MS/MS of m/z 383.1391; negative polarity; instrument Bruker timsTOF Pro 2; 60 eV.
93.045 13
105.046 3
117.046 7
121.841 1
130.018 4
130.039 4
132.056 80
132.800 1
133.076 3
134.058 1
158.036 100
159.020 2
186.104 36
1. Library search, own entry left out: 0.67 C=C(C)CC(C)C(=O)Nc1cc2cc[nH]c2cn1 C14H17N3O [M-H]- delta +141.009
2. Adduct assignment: [M+Cl]-
3. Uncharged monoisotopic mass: 348.1699
4. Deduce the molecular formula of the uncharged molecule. C19H20N6O
5. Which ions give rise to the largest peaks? 186.104 C11H12N3-; 158.036 C8H4N3O-; 133.076 C8H9N2-; 132.056 C7H6N3-; 130.039 C7H4N3-; 117.046 C7H5N2-; 105.046 C6H5N2-; 93.045 C5H5N2-
6. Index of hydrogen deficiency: 13
7. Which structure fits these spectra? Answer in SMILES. O=C(Nc1ccc2nccn2c1)N1Cc2cccnc2N2CCCC2C1
